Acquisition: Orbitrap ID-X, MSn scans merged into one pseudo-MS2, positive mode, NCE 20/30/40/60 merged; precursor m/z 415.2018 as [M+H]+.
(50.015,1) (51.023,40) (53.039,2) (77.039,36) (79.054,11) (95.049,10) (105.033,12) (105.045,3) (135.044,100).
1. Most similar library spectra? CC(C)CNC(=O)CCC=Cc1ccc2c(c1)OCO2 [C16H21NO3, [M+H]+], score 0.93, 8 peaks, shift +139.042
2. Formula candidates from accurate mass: C26H26N2O3 (+0.4 ppm), C14H26F4N8S (+1.9 ppm), C16H32F2N4O2S2 (+2.5 ppm), C12H31N8O4PS (+4.5 ppm), C18H30F4N2O2S (-4.6 ppm); 57 CHNOPSFCl formulas within 5 ppm
3. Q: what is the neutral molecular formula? C26H26N2O3
4. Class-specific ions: 135.044 = methylenedioxybenzyl or methoxybenzoyl, 77.039 = phenyl
5. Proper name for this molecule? 1-[4-(1,3-benzodioxol-5-ylmethyl)piperazin-1-yl]-2,2-diphenylethanone
6. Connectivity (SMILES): O=C(C(c1ccccc1)c1ccccc1)N1CCN(Cc2ccc3c(c2)OCO3)CC1
